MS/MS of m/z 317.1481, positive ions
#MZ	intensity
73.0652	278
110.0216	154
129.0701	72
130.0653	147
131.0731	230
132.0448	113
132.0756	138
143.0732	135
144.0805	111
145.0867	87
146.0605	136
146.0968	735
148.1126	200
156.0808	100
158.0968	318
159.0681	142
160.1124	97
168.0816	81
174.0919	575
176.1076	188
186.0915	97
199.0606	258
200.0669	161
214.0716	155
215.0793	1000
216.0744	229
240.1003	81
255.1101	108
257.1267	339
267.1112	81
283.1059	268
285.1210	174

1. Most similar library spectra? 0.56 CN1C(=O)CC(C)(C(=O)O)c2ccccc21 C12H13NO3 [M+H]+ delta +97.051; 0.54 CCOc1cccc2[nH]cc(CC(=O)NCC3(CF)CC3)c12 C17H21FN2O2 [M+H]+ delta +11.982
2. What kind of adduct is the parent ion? [M+H]+
3. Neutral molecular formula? C15H19F3N2O2
4. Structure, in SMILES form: COC(C)(C)C(=O)Nc1cccc2c1CN(CC(F)(F)F)C2
5. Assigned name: 2-methoxy-2-methyl-N-[2-(2,2,2-trifluoroethyl)-2,3-dihydro-1H-isoindol-4-yl]propanamide
6. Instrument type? Bruker timsTOF Pro 2
7. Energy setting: 40 eV
8. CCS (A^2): 172.8
